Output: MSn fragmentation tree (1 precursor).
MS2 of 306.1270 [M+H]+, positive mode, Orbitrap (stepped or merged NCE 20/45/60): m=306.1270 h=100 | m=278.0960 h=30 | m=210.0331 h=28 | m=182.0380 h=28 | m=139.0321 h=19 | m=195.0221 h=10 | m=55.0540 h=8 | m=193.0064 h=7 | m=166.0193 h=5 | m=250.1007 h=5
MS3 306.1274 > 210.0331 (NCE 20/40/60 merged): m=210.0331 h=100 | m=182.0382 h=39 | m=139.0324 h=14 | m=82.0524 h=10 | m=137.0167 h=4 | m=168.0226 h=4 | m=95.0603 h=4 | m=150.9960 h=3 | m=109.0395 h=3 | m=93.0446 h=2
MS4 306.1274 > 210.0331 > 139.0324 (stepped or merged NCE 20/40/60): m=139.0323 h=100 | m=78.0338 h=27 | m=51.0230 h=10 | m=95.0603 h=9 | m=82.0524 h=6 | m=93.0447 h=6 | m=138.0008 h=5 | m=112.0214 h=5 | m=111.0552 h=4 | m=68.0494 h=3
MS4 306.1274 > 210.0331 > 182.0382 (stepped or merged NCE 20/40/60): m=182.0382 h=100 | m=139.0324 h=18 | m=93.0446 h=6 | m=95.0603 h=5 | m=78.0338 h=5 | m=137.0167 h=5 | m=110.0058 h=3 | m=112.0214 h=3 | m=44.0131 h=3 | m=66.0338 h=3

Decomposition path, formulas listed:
C15H20N3O2S+ -(C7H12)-> C8H8N3O2S+ -(C2HNO2)-> C6H7N2S+
C15H20N3O2S+ -(C7H12)-> C8H8N3O2S+ -(CO)-> C7H8N3OS+
FORMULA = C15H19N3O2S
SMILES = S1CC(=O)Nc2cc(C(=O)NCC3(CC)CCC3)cnc21
